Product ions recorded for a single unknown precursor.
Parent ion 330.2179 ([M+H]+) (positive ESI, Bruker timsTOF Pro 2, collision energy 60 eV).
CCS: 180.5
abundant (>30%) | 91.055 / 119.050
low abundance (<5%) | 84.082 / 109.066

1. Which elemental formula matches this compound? C19H27N3O2
2. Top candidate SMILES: Cc1ccc(C(=O)N2CCCC(C(=O)N3CCCC(N)C3)C2)cc1
